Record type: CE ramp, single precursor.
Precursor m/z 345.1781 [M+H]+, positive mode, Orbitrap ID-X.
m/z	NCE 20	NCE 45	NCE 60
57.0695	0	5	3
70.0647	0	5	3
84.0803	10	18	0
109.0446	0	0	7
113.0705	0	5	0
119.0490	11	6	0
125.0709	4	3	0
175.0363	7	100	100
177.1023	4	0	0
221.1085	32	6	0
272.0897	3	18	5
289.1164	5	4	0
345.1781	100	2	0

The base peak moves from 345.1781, C17H24F3N2O2+, at the lowest energy to 175.0363, C8H6F3O+, at the highest.
FRAGMENTS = 272.0897 C13H13F3NO2+; 175.0363 C8H6F3O+; 119.0490 C8H7O+; 84.0803 C5H10N+
FORMULA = C17H23F3N2O2
SMILES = CC(C)(C)NC(=O)C1CCN(Cc2ccc(OC(F)(F)F)cc2)C1
NAME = N-tert-butyl-1-{[4-(trifluoromethoxy)phenyl]methyl}pyrrolidine-3-carboxamide
